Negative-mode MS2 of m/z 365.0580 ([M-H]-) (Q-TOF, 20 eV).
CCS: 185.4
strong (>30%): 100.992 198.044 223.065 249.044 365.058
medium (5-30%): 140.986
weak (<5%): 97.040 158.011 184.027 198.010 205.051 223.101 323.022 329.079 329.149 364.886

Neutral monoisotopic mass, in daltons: 366.0650. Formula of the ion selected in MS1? C16H15Cl2N4O2-. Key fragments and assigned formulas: 249.044 C12H10ClN2O2-, 223.065 C11H12ClN2O-, 198.044 C8H9ClN3O-, 140.986 C5H2ClN2O-, 100.992 C3H2ClN2-. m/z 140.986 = C5H2ClN2O-. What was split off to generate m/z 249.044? C4H5ClN2. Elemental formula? C16H16Cl2N4O2. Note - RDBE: 10. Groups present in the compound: amide; lactam; benzene ring; piperazine; pyrazole; aryl chloride. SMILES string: O=C(Cn1cc(Cl)cn1)N1CCN(Cc2ccc(Cl)cc2)C(=O)C1.
